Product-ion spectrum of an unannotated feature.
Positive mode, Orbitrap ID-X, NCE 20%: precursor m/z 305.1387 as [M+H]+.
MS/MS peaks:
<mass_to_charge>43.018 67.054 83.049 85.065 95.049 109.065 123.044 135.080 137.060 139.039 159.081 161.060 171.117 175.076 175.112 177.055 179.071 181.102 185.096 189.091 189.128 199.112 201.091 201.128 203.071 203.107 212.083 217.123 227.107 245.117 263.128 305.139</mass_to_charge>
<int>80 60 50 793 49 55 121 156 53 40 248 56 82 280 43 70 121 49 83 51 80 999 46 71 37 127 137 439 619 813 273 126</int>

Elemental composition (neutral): C17H20O5
Functional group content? ester, ketone, furan, epoxide
Annotated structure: CC(=O)OC1c2c(C)coc2C(=O)C23OC2CCC(C)C13C
